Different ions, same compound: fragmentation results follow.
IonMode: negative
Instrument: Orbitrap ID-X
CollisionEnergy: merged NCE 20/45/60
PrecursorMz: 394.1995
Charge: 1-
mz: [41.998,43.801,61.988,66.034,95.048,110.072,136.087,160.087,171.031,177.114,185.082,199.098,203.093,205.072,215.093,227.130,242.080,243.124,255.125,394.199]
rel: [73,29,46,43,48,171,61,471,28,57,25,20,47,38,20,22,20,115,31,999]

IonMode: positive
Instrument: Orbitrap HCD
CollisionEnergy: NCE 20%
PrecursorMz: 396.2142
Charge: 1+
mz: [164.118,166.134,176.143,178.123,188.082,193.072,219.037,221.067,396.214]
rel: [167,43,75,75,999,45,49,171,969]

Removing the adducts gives 395.2068 from 394.1995 as [M-H]-; 395.2069 from 396.2142 as [M+H]+.
formula: C20H25N7O2
fragments: from the [M+H]+ precursor, 193.072 C8H9N4O2+; 188.082 C10H10N3O+; 166.134 C9H16N3+; 164.118 C9H14N3+
smiles: Cc1cc(N2CCCC(NC(=O)c3cnc4c(cnn4C(C)C)c3)C2=O)n(C)n1
